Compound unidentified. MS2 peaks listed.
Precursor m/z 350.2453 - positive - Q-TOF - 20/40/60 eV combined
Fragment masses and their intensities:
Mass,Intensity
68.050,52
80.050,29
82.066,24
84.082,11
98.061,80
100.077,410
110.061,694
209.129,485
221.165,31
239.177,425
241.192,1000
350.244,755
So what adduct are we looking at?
[M+H]+
Suggest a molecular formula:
C19H31N3O3
Which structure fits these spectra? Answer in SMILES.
Cc1noc(C)c1COC1CCN(CC(=O)N(CC(C)C)C2CC2)C1
Compound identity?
N-cyclopropyl-2-{3-[(3,5-dimethyl-1,2-oxazol-4-yl)methoxy]pyrrolidin-1-yl}-N-(2-methylpropyl)acetamide
